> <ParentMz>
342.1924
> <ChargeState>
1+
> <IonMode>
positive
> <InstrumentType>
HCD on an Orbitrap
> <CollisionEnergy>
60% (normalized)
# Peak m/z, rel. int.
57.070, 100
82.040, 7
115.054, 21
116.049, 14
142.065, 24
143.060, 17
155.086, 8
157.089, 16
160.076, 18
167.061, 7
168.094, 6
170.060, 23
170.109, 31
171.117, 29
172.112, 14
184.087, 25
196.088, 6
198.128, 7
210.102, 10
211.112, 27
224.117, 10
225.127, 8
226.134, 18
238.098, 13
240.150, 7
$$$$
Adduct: [M+H]+
Neutral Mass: 341.1852
Formula: C18H23N5O2
Diagnostic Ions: 57.070 = butyl cation
Smiles: CCOC(=O)C1=C(C)Nc2nnnn2C1c1ccc(C(C)(C)C)cc1
Name: ethyl 7-(4-tert-butylphenyl)-5-methyl-4,7-dihydrotetraazolo[1,5-a]pyrimidine-6-carboxylate
